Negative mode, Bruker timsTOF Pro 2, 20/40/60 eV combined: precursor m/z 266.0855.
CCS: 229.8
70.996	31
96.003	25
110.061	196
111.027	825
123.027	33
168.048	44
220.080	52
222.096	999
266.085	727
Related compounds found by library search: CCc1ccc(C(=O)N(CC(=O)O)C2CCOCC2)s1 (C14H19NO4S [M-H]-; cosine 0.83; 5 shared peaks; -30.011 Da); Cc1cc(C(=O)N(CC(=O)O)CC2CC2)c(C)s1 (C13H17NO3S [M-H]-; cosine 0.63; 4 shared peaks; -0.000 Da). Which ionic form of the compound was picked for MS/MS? [M-H]-. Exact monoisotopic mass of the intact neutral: 267.0929. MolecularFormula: C13H17NO3S. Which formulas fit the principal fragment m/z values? 222.096 C12H16NOS-, 220.080 C12H14NOS-, 168.048 C8H10NOS-, 111.027 C6H7S-, 110.061 C6H8NO-. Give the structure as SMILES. Cc1cc(C(=O)N2CCCCC2C(=O)O)sc1C. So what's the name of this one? (2R)-1-(4,5-dimethylthiophene-2-carbonyl)piperidine-2-carboxylic acid.
